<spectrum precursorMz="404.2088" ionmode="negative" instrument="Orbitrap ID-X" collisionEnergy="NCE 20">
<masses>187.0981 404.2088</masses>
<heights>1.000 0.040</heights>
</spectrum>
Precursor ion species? [M-H]-
Candidate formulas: C23H35NOS2 (+0.2 ppm), C23H27N5O2 (-1.0 ppm), C18H28ClN9 (+1.1 ppm); 33 CHNOPSFCl formulas within 5 ppm
Which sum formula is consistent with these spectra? C23H27N5O2
Annotate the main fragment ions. 187.0981 C10H11N4-
Note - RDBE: 13
Top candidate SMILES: COc1cccc(CC2CCCN2C(=O)Nc2ccc(-n3nc(C)cc3C)nc2)c1
